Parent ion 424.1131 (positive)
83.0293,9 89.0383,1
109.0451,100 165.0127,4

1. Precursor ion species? [M+H]+
2. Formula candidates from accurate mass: C11H23FN3O11P (+0.9 ppm), C22H16ClF2N5 (-1.0 ppm), C22H18FN3O3S (+1.3 ppm), C20H23FNO4PS (-2.6 ppm), C15H19F2N3O9 (-7.4 ppm); 216 CHNOPSFCl formulas within 10 ppm
3. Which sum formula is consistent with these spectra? C22H18FN3O3S
4. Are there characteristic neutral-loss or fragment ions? 109.0451 = fluorobenzyl
5. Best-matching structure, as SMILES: Cc1nn(Cc2ccc(F)cc2)c2sc(C(=O)NC(C(=O)O)c3ccccc3)cc12
6. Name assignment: (2S)-2-({1-[(4-fluorophenyl)methyl]-3-methyl-1H-thieno[2,3-c]pyrazol-5-yl}formamido)-2-phenylacetic acid
7. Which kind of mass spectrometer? Bruker timsTOF Pro 2
8. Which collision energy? 60 eV
9. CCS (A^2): 210.3
